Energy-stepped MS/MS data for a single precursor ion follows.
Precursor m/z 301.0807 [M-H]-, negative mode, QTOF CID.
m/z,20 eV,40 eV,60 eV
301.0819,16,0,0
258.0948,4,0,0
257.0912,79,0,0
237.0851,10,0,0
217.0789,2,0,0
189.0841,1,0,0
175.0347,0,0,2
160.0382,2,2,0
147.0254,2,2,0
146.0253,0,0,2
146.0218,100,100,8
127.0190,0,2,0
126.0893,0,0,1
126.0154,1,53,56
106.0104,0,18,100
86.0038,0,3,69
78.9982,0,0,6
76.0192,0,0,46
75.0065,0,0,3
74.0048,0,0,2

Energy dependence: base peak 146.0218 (C6H3F3N-) at low CE -> 106.0104 (C6HFN-) at high CE.
Fragments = 257.0912 C12H12F3N2O-; 146.0218 C6H3F3N-; 126.0154 C6H2F2N-; 106.0104 C6HFN-; 86.0038 C6N-; 76.0192 C5H2N-
Formula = C13H13F3N2O3
Smiles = O=C(O)CC1CCCN1C(=O)c1ncccc1C(F)(F)F
